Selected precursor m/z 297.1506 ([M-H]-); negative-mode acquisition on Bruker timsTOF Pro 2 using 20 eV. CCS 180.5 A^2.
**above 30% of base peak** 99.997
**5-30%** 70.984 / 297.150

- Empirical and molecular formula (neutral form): C12H22N6OS
- Calculate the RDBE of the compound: 5
- Identify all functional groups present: tertiary amine, urea, piperazine
- Putative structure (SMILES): CN1CCN(CCNC(=O)Nc2cnns2)CC1(C)C
